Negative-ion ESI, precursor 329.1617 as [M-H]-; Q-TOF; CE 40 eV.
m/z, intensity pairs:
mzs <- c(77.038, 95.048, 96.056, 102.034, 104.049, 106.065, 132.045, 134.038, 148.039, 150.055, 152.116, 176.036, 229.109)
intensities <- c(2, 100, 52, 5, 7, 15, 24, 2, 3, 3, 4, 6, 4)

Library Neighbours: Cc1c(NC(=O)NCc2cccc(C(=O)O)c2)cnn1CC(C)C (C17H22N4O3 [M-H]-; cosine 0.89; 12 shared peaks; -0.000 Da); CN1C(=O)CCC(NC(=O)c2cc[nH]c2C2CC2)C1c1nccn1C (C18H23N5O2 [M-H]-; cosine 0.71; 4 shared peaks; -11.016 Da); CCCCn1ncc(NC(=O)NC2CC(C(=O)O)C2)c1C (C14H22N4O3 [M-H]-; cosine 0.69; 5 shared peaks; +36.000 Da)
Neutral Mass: 330.1692
Formula: C17H22N4O3
Fragments: 176.036 C9H6NO3-, 132.045 C8H6NO-, 106.065 C7H8N-, 104.049 C7H6N-, 96.056 C4H6N3-
Groups: carboxylic acid, urea, benzene ring, pyrazole
Smiles: CCC(C)n1ncc(NC(=O)NCc2cccc(C(=O)O)c2)c1C
